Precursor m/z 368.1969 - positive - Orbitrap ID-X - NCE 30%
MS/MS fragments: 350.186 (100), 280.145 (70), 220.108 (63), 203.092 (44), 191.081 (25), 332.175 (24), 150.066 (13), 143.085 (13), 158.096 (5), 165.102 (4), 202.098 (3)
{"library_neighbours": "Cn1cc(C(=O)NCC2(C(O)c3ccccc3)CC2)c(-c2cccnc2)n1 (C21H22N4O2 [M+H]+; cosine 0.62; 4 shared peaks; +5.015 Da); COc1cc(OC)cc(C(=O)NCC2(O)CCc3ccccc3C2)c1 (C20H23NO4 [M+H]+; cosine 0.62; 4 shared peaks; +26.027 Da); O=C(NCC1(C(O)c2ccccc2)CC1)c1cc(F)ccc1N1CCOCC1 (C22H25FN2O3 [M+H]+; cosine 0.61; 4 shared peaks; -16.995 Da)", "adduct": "[M+H]+", "neutral_mass": "367.1896", "formula": "C21H25N3O3", "smiles": "CC(C)C(=O)Nc1cc(C(=O)N2CCC(O)(c3ccccc3)CC2)ccn1"}
